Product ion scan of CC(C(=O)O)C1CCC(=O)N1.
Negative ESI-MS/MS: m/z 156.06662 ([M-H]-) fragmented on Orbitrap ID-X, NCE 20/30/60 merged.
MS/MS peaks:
ion 41.99810: 100 CNO-, ion 156.06635: 93 C7H10NO3-, ion 73.02908: 15 C3H5O2-, ion 112.07654: 14 C6H10NO-, ion 58.02937: 14 C2H4NO-, ion 41.00283: 2 C2HO-
